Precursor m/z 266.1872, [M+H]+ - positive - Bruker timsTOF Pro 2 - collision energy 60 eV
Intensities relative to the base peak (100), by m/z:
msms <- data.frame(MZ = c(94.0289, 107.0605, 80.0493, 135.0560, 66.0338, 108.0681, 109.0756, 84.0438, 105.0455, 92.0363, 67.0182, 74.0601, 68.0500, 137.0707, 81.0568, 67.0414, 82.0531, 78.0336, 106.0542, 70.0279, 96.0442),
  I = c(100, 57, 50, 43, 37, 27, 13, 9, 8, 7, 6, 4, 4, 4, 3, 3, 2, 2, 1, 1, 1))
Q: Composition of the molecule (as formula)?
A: C14H23N3O2
Q: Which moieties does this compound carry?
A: amide; alcohol; pyrimidine
Q: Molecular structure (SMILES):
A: Cc1ncc(C(=O)N(C)C(CO)C(C)(C)C)c(C)n1
